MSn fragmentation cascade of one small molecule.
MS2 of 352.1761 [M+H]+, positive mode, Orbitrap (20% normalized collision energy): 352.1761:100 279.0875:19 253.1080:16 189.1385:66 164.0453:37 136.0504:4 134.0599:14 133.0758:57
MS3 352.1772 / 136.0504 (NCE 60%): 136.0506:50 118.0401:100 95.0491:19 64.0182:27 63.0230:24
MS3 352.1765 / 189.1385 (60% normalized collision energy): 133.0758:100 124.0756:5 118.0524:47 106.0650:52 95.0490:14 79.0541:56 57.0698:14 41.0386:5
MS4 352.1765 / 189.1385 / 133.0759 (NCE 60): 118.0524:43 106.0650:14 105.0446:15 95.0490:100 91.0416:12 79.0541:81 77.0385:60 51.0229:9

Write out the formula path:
C19H22N5O2+, minus C7H5N3O2 gives C12H17N2+, minus C4H8 gives C8H9N2+
Q: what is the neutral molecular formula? C19H21N5O2
Output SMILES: Cc1cc(C(=O)NCC(C)C)ccc1NC(=O)c1ccc2[nH]ncc2n1
